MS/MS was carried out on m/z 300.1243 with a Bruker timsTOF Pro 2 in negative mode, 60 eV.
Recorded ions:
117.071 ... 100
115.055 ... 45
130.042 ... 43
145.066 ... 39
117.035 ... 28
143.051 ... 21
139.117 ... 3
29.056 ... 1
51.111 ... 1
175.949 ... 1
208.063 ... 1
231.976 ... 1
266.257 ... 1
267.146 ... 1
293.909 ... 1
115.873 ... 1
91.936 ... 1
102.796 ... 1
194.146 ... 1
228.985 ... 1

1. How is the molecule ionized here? [M-H]-
2. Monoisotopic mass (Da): 301.1314
3. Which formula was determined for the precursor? C17H18NO4-
4. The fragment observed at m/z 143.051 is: C10H7O-
5. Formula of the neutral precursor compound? C17H19NO4
6. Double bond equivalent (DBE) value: 9
7. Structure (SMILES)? Cc1c(C(=O)N2CCC(C)(C(=O)O)C2)oc2c(C)cccc12
